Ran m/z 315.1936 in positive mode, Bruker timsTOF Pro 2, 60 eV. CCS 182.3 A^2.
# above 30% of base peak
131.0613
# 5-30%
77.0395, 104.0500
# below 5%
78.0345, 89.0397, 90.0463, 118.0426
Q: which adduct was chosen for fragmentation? [M+H]+. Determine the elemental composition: C16H22N6O. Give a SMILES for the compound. CCN(CCNC(=O)Cc1ccc(-n2cnnn2)cc1)C1CC1.
